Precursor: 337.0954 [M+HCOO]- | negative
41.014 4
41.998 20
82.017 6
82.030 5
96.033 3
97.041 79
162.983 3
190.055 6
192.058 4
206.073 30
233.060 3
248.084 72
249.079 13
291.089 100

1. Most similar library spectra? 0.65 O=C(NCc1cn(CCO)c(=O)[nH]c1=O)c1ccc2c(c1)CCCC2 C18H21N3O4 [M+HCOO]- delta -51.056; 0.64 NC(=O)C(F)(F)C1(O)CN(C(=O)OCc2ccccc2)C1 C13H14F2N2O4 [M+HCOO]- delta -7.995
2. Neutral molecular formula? C13H13FN4O3
3. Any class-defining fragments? 41.998 = cyanate
4. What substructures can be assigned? amide, aniline nitrogen, benzene ring, aryl fluoride
5. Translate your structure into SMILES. Cc1cc(NC(=O)CNc2ccc(F)c(C(N)=O)c2)no1
6. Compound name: 2-fluoro-5-({[(5-methyl-1,2-oxazol-3-yl)carbamoyl]methyl}amino)benzamide
7. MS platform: Orbitrap ID-X, MSn scans merged into one pseudo-MS2
8. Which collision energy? merged NCE 15/20/40/60
